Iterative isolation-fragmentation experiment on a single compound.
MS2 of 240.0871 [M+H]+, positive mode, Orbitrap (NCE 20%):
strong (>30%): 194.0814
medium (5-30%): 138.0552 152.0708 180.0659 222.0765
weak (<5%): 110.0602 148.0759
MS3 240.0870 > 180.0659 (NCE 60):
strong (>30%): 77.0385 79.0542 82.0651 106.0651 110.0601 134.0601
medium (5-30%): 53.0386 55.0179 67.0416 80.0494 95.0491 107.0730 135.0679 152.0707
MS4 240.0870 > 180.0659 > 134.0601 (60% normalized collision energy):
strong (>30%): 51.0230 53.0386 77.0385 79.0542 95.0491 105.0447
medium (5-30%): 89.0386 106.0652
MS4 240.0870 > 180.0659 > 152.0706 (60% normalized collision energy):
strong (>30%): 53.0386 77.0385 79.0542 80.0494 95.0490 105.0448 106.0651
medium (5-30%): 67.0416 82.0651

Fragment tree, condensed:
C11H14NO5+ -(C2H4O2)-> C9H10NO3+ -(CH2O2)-> C8H8NO+
C11H14NO5+ -(C2H4O2)-> C9H10NO3+ -(CO)-> C8H10NO2+
{"formula": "C11H13NO5", "smiles": "CC(=O)c1[nH]cc(CCC(=O)O)c1CC(=O)O"}
